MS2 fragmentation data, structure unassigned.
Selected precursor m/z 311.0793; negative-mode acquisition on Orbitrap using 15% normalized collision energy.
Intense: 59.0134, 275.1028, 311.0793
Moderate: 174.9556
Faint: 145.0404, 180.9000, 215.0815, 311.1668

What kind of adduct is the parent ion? [M+Cl]-. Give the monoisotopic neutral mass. 276.1110. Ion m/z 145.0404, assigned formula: C8H5N2O-. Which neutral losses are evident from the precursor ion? ClH (hydrogen chloride) to 275.1028. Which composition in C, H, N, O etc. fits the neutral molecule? C14H16N2O4. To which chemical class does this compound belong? Benzopyrans / 1-benzopyrans. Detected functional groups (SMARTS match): amide; alcohol; nitrile; benzene ring. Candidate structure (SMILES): CC(=O)N(O)C1c2cc(C#N)ccc2OC(C)(C)C1O.
